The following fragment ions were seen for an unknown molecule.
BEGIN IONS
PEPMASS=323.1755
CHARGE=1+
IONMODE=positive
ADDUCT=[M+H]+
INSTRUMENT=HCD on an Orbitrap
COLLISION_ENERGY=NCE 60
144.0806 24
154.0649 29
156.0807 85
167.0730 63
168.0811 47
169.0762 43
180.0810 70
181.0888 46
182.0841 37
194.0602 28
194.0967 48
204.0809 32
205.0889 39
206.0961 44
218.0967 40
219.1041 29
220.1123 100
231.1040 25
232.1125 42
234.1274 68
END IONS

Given [M+H]+, one obtains M = 323.1755 - 1.0073 = 322.1682 Da.
Exam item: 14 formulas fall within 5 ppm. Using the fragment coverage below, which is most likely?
C11H24FN6O2P 0.0 ppm, 71%
C20H22N2O2 +0.3 ppm, 100%
C10H20F2N8O2 +1.5 ppm, 80%
C12H26N4O4S +2.3 ppm, 65%
Formula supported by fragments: C20H22N2O2, +0.3 ppm, RDBE 11.
Main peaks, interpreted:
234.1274 C17H16N+, loss of C3H7NO2
220.1123 C16H14N+, loss of C4H9NO2
180.0810 C13H10N+, loss of C7H13NO2
167.0730 C12H9N+, loss of C8H14NO2
156.0807 C11H10N+, loss of C9H13NO2
The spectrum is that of Strictamine, C20H22N2O2, SMILES CC=C1CN2CCC34C(=Nc5ccccc53)C2CC1C4C(=O)OC.
Which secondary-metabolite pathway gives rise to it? Alkaloids / Tryptophan alkaloids
Typical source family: Apocynaceae
